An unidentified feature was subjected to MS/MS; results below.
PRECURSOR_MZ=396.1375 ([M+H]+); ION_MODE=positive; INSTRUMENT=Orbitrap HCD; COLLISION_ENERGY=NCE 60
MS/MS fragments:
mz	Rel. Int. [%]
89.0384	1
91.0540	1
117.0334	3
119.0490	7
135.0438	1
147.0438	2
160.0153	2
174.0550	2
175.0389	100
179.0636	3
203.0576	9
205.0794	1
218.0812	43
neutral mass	395.1304
precursor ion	C21H22N3O3S+
formula	C21H21N3O3S
rdbe	13
smiles	COc1cccc2cc(C(=O)NCCn3nc(C)c(-c4ccsc4)c3C)oc12
